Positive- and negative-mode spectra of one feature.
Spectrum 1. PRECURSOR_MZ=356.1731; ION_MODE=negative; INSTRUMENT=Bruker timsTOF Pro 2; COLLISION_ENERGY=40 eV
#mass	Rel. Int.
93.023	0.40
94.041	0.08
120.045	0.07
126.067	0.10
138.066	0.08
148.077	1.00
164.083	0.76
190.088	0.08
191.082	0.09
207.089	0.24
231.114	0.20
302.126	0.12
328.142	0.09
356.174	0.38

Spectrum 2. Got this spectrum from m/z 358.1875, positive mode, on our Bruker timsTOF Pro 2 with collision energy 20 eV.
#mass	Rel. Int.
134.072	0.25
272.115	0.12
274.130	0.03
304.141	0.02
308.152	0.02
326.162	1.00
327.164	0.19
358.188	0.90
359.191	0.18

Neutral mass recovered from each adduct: 357.1804 from 356.1731 as [M-H]-, 357.1802 from 358.1875 as [M+H]+.
formula: C18H23N5O3
fragments: from the [M+H]+ precursor, 326.162 C17H20N5O2+; 274.130 C13H16N5O2+; 272.115 C13H14N5O2+; 134.072 C7H8N3+
smiles: COCc1nc2n(n1)CC(NC(=O)c1ccnc(OC3CCC3)c1)CC2
